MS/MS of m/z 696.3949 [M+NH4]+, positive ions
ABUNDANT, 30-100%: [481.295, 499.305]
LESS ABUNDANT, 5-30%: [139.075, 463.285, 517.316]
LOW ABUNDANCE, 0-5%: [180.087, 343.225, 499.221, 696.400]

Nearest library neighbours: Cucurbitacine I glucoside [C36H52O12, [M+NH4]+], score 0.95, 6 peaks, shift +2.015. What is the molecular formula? C36H54O12. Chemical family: Steroids and steroid derivatives / Steroidal glycosides. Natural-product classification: Terpenoids; Triterpenoids. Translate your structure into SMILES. C1(O)CC2(C)C3CC=C4C(CC(OC5OC(CO)C(O)C(O)C5O)C(=O)C4(C)C)C3(C)C(=O)CC2(C)C1C(C)(O)C(=O)C=CC(C)(C)O. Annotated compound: arvenin III. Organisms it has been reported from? Picrorhiza kurrooa, Bryonia cretica. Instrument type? Orbitrap ID-X. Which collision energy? NCE 15.
